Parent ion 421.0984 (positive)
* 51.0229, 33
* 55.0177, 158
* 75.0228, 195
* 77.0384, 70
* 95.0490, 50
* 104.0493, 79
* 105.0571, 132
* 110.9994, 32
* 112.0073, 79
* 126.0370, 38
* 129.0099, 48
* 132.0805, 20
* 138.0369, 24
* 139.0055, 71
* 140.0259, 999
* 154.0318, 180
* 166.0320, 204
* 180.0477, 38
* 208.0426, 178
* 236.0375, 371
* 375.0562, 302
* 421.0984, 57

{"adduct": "[M+H]+", "neutral_mass": "420.0911", "formula": "C20H21ClN2O4S", "fragments": "375.0562 C18H16ClN2O3S+, 236.0375 C11H10NO3S+, 140.0259 C7H7ClN+", "diagnostic_ions": "77.0384 = phenyl", "groups": "ester; amide; lactam; benzene ring; thiophene; aryl chloride", "smiles": "CCOC(=O)c1c(NC(=O)C2CC(=O)N(c3ccc(Cl)cc3)C2)sc(C)c1C", "instrument": "Orbitrap ID-X, MSn scans merged into one pseudo-MS2", "collision_energy": "stepped or merged NCE 15/20/40/60"}
